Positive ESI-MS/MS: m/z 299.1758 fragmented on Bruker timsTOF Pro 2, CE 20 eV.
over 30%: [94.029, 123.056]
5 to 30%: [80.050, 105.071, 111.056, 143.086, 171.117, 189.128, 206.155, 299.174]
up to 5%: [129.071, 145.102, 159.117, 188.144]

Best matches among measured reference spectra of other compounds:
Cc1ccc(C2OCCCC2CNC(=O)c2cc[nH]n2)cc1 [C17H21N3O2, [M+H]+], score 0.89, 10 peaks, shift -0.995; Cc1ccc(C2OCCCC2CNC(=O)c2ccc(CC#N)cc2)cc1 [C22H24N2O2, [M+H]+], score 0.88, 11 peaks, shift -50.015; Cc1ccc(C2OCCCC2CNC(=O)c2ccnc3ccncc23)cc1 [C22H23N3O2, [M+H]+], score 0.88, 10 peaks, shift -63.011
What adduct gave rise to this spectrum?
[M+H]+
Give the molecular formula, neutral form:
C18H22N2O2
Molecular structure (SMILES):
Cc1ccc(C2OCCCC2CNC(=O)c2ccc[nH]2)cc1
